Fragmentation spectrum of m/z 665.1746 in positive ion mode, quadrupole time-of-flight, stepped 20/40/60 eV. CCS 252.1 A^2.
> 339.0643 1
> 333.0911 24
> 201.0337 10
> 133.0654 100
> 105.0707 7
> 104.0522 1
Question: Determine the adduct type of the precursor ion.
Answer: [2M+H]+
Question: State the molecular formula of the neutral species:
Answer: C16H16N2O4S
Question: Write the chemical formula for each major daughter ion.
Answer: 133.0654 C9H9O+, 105.0707 C8H9+
Question: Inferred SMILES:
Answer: S(N)(=O)(=O)c1ccc(C(=O)NC2CCOc3ccccc32)cc1
